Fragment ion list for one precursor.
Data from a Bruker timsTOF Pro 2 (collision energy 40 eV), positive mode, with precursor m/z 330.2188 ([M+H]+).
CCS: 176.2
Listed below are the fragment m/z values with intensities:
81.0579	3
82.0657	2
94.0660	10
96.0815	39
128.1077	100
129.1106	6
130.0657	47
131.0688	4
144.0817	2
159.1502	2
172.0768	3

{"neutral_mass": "329.2103", "precursor_ion": "C19H28N3O2+", "fragments": "130.0657 C9H8N+; 128.1077 C7H14NO+; 96.0815 C6H10N+", "formula": "C19H27N3O2", "rdbe": "8", "groups": "amide; methoxy; tertiary amine; benzene ring; indole; pyrrolidine", "smiles": "COC1CC(CN(C)C(=O)CCc2ccc3[nH]ccc3c2)N(C)C1"}
